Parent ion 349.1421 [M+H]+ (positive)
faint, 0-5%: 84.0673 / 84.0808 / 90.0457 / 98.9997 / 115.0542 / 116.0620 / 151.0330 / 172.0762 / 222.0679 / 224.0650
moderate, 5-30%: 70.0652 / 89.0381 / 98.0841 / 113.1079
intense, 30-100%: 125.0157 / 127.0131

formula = C17H21ClN4O2
diagnostic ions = 125.0157 = chlorobenzyl
smiles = Cc1noc(C(C)N2CCN(C(=O)Cc3ccccc3Cl)CC2)n1
instrument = Bruker timsTOF Pro 2
collision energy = 60 eV
ccs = 181.6
